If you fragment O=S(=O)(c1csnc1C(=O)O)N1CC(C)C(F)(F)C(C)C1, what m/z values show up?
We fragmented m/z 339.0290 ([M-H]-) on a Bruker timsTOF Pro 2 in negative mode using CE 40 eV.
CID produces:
81.975	91 C3NS-
82.983	30
146.945	11 C3HNO2S2-
212.056	20 C7H12F2NO2S-
244.029	2
268.026	3
295.038	100 C10H13F2N2O2S2-
296.026	3
CCS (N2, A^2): 251.6
